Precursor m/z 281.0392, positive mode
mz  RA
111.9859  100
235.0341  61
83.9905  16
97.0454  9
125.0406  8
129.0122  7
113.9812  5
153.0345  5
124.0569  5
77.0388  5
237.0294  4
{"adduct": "[M+H]+", "candidate_formulas": "C10H3F3N6O (-0.4 ppm), C12H9FN2O3S (+0.5 ppm), C10H11F2O5P (+2.5 ppm), C9H16ClF3S2 (-5.3 ppm); 58 CHNOPSFCl formulas within 10 ppm", "formula": "C12H9FN2O3S", "precursor_ion": "C12H10FN2O3S+", "fragments": "235.0341 C11H8FN2OS+; 97.0454 C6H6F+; 83.9905 C3H2NS+", "neutral_losses": "CH2O2 (formic acid (or H2O + CO)) to 235.0341", "smiles": "O=C(O)C(NC(=O)c1cscn1)c1ccccc1F", "name": "2-(2-fluorophenyl)-2-[(1,3-thiazol-4-yl)formamido]acetic acid", "instrument": "Bruker timsTOF Pro 2", "collision_energy": "stepped 20/40/60 eV", "ccs": "155.2"}
